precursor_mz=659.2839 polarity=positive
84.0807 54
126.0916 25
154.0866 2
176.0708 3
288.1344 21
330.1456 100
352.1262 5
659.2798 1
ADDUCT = [2M+H]+
FORMULA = C17H19N3O4
SMILES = CC(=O)N1CCC(C)(c2nc(-c3ccc4c(c3)OCCO4)no2)C1
INSTRUMENT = Bruker timsTOF Pro 2
COLLISION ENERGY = stepped 20/40/60 eV
CCS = 239.4
